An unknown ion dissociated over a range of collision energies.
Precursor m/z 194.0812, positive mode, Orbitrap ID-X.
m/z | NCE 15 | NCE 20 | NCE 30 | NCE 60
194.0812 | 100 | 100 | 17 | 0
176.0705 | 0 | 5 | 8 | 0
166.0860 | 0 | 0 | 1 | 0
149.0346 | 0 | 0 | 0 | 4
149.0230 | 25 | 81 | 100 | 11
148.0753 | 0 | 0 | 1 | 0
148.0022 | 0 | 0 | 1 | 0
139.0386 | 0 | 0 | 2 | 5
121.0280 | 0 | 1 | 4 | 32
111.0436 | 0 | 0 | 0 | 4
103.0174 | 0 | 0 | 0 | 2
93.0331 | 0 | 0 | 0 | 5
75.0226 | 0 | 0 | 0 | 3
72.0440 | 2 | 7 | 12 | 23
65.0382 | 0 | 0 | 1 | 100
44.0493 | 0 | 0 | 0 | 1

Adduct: [M+H]+
Fragments: 149.0230 C8H5O3+; 121.0280 C7H5O2+; 72.0440 C3H6NO+
Formula: C10H11NO3
Smiles: CN(C)C(=O)c1cccc(C(=O)O)c1
